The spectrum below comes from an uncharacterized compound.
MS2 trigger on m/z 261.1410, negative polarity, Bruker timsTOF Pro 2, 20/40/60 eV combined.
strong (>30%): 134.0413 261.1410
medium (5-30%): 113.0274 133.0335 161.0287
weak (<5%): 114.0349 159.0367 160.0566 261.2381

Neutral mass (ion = [M-H]-): 261.1410 + 1.0073 = 262.1483 Da.
At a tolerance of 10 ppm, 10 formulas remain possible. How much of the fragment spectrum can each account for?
C15H19FN2O +0.5 ppm, 100%
C18H18N2 +4.9 ppm, 15%
C8H16F2N8 +6.4 ppm, 20%
C10H22N4O2S +7.4 ppm, 85%
C15H22N2S -8.0 ppm, 9%
Top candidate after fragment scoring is C15H19FN2O at +0.5 ppm with RDBE 7.
Major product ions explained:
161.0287 C9H4FNO-, loss of C6H14N
134.0413 C8H5FN-, loss of C7H13NO
133.0335 C8H4FN-, loss of C7H14NO
114.0349 C8H4N-, loss of C7H14FNO
113.0274 C8H3N-, loss of C7H15FNO
Identified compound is N-(3,3-dimethylbutan-2-yl)-6-fluoro-1H-indole-3-carboxamide; C15H19FN2O; CC(NC(=O)c1c[nH]c2cc(F)ccc12)C(C)(C)C
